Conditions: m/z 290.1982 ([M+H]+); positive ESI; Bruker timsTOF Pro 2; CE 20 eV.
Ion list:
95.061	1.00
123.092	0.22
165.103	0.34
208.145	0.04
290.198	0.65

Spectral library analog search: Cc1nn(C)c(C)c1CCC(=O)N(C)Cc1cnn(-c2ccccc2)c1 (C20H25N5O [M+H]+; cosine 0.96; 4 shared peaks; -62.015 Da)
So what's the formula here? C15H23N5O
Which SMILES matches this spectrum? Cc1nn(C)c(C)c1CCC(=O)N(C)Cc1cnn(C)c1
